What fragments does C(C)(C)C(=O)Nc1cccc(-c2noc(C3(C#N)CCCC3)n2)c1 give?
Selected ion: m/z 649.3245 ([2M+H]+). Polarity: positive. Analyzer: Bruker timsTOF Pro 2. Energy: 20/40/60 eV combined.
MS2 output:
> 325.1663 100
> 255.1243 17
> 186.1025 3
> 94.0661 6
Collision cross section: 245.7
